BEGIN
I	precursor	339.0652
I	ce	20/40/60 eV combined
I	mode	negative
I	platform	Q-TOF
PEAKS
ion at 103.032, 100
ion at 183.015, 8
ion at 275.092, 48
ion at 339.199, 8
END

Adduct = [M-H]-
Candidate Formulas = C17H13ClN4O2 (-0.7 ppm), C8H19Cl2FN4O5 (+2.4 ppm), C9H18Cl2N8S (-8.1 ppm); 113 CHNOPSFCl formulas within 10 ppm
Formula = C17H13ClN4O2
Fragments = 275.092 C16H11N4O-
Groups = amide, lactam, nitrile, benzene ring, pyridine, piperazine, aryl chloride
Smiles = N#Cc1ccc(C(=O)N2CCNC(=O)C2c2ccccc2Cl)nc1
